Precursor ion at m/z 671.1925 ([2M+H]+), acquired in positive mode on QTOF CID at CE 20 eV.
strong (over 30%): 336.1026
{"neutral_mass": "335.0940", "formula": "C15H17N3O4S"}
